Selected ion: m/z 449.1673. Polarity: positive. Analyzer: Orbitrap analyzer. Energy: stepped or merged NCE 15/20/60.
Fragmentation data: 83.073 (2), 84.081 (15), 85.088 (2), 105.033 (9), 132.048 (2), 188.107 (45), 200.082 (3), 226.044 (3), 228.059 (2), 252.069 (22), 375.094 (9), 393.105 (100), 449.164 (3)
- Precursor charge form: [M+H]+
- Top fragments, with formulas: 393.105 C17H21N4O3S2+, 252.069 C12H14NO3S+, 84.081 C5H10N+
- m/z 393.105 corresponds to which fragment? C17H21N4O3S2+
- Diagnostic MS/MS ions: 105.033 = benzoyl, 84.081 = tetrahydropyridinium (piperidine type)
- What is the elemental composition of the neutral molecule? C21H28N4O3S2
- Detected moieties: amide, sulfonamide, thioether, benzene ring, piperidine, pyrazole
- Structure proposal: O=S(=O)(c1ccc(C(=O)Nc2c3c(nn2C(C)(C)C)CSC3)cc1)N1CCCCC1
